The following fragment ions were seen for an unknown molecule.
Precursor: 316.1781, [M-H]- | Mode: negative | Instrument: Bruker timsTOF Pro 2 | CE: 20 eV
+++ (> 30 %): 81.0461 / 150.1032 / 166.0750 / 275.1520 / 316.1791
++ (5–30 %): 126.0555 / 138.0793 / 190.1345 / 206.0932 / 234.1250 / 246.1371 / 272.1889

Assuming [M-H]-, subtracting the adduct gives 316.1781 + 1.0073 = 317.1854 Da for the neutral.
15 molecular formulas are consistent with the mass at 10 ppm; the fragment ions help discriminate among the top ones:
C16H23N5O2 +0.6 ppm, 100%
C13H24FN5O3 -3.0 ppm, 87%
C11H24ClN9 +3.3 ppm, 95%
Unlike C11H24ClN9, C16H23N5O2 can explain m/z 272.1889, namely as C15H22N5-.
Record: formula C16H23N5O2; mass accuracy +0.6 ppm; RDBE 8; chosen by fragment support.
Candidate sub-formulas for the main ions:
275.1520 C14H19N4O2-, loss of acetonitrile (C2H3N)
272.1889 C15H22N5-, loss of CO2
234.1250 C12H16N3O2-, loss of C4H6N2
150.1032 C8H12N3-, loss of C8H10N2O2
81.0461 C4H5N2-, loss of C12H17N3O2
Everything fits Cc1cnn(C2CCN(C(=O)Nc3c(C)noc3C(C)C)C2)c1, a C16H23N5O2 molecule.
